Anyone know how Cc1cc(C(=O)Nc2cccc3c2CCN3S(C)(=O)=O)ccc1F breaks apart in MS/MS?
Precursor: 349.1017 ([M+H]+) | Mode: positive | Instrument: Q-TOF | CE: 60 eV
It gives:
mz:109.045 int:100.0 ann:C7H6F+, mz:137.041 int:74.5, mz:83.030 int:15.5, mz:89.039 int:4.3
CCS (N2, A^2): 185.4
